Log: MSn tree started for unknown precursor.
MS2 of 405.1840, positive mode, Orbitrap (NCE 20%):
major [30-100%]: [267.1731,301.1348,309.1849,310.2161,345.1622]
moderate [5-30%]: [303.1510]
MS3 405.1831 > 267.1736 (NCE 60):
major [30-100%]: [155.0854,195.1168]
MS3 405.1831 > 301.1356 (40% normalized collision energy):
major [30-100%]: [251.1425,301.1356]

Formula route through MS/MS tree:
C23H30ClO4+ -(C4H7ClO3)-> C19H23O+
C23H30ClO4+ -(C4H8O3)-> C19H22ClO+
The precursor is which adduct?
[M+H]+
Neutral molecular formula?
C23H29ClO4
Chemical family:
Lipids and lipid-like molecules > Steroids and steroid derivatives > Pregnane steroids
What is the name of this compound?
chlormadinone acetate
Best-matching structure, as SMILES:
CC(=O)OC1(C(C)=O)CCC2C3C=C(Cl)C4=CC(=O)CCC4(C)C3CCC21C
